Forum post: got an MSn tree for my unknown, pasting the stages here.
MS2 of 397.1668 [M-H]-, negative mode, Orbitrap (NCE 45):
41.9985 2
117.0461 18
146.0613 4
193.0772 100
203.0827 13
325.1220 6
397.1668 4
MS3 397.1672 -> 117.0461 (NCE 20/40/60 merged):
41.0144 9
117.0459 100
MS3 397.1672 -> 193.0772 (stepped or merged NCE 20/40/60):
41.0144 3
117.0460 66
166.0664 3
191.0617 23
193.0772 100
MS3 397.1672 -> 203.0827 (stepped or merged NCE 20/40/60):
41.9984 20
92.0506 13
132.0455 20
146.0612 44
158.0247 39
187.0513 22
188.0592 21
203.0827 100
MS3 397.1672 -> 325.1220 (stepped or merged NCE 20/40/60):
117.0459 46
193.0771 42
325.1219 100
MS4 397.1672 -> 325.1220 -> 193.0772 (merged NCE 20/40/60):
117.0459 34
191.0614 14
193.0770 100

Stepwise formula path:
C24H21N4O2- -(C17H16N2O2)-> C7H5N2-
C24H21N4O2- -(C11H12N2O2)-> C13H9N2-
C24H21N4O2- -(C13H10N2)-> C11H11N2O2-
FORMULA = C24H22N4O2
SMILES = CN(C)C(=O)Cc1ccc(NC(=O)c2ccc(-n3cnc4ccccc43)cc2)cc1
